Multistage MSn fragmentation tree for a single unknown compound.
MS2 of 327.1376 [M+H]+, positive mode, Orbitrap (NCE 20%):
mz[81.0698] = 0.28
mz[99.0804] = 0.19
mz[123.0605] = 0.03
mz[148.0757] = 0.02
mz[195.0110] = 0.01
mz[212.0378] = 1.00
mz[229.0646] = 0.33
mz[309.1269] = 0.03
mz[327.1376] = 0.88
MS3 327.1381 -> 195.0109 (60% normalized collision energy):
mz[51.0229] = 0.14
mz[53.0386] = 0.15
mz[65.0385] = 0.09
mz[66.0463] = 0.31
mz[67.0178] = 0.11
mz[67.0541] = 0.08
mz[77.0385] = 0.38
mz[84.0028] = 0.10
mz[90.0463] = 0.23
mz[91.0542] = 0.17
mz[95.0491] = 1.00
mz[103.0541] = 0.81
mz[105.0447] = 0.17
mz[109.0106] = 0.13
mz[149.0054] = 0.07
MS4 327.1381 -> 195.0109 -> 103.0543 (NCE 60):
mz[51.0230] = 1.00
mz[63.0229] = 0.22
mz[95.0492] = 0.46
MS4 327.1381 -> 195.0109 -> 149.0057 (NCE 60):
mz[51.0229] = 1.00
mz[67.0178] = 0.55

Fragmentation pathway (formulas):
C15H23N2O4S+ -(C6H16N2O)-> C9H7O3S+ -(CO3S)-> C8H7+
C15H23N2O4S+ -(C6H16N2O)-> C9H7O3S+ -(CH2O2)-> C8H5OS+
Formula: C15H22N2O4S
Deduced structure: Cc1cc(C(=O)NC2CCCOCC2)cc(S(N)(=O)=O)c1C
